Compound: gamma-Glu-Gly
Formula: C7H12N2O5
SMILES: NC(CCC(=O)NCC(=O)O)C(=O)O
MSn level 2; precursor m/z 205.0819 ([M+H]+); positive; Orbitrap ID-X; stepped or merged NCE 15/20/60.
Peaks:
41.0384 / 6 (C3H5+), 56.0492 / 23 (C3H6N+), 76.0390 / 49 (C2H6NO2+), 84.0440 / 100 (C4H6NO+), 130.0496 / 62 (C5H8NO3+), 142.0496 / 32 (C6H8NO3+), 188.0552 / 25 (C7H10NO5+), 205.0818 / 20 (C7H13N2O5+)
